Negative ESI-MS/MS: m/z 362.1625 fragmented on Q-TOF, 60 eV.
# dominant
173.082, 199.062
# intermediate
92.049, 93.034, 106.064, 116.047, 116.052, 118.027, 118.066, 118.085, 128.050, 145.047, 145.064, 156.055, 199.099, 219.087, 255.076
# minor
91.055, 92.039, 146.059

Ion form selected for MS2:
[M-H]-
State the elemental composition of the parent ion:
C20H20N5O2-
Top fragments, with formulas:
199.062 C10H7N4O-; 173.082 C9H9N4-; 156.055 C9H6N3-; 145.064 C10H9O-; 128.050 C9H6N-; 118.066 C8H8N-; 116.052 C8H6N-; 92.049 C6H6N-
Propose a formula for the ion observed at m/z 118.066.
C8H8N-
Which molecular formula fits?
C20H21N5O2
What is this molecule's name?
N-[3-(5-methyl-1H-1,2,4-triazol-3-yl)phenyl]-2-(morpholin-4-yl)benzamide
Canonical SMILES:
Cc1nc(-c2cccc(NC(=O)c3ccccc3N3CCOCC3)c2)n[nH]1
